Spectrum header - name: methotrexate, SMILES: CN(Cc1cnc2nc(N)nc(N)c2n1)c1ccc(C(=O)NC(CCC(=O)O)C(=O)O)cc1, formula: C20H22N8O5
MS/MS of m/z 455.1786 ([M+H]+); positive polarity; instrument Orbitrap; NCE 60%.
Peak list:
**Big peaks, above 30% of base peak** 134.060 [C8H8NO+], 175.073 [C7H7N6+]
**Mid-size peaks, 5-30%** 133.051, 176.081 [C7H8N6+]
**Small peaks, below 5%** 148.062 [C6H6N5+], 160.062 [C7H6N5+], 177.089 [C7H9N6+]
